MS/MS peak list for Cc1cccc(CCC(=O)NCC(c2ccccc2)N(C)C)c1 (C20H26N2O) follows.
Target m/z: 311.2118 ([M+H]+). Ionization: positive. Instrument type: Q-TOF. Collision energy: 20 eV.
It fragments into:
Major (>30%)	266.1545, 120.0811
Moderate (5-30%)	311.2119, 119.0858
Minor (<5%)	147.0804
